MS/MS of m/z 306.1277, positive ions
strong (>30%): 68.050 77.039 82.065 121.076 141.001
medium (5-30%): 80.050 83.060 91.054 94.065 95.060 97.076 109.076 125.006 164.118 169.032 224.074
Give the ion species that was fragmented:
[M+H]+
Molecular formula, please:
C15H19N3O2S
Identify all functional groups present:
sulfone; tertiary amine; benzene ring; pyrazole
Annotated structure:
Cc1cnn(C2CN(CCS(=O)(=O)c3ccccc3)C2)c1
Which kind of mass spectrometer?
Bruker timsTOF Pro 2
Collision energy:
40 eV
Collision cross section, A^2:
173.9
